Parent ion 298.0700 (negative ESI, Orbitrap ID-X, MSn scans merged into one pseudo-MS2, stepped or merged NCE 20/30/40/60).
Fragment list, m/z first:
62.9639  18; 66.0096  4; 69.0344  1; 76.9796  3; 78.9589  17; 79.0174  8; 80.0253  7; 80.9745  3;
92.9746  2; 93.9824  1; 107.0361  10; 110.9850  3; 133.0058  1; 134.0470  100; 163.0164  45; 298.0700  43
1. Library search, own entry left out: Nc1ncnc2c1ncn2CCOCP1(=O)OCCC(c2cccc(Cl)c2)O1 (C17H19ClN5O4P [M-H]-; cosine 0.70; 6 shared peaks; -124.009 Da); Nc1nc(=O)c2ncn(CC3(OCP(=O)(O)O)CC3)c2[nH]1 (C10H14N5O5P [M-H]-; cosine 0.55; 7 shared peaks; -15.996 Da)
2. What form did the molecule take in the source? [M-H]-
3. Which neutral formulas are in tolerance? C9H18FN3O3S2 (-0.3 ppm), C12H14F5NS (+1.9 ppm), C12H17N3O2S2 (+3.5 ppm), C10H14N5O4P (-3.6 ppm); 26 CHNOPSFCl formulas within 5 ppm
4. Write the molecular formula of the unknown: C10H14N5O4P
5. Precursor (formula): C10H13N5O4P-
6. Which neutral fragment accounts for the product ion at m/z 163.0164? C5H5N5
7. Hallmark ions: 78.9589 = metaphosphate
8. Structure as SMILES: Nc1ncc2ncn(CC3(OCP(=O)(O)O)CC3)c2n1
9. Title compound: Besifovir
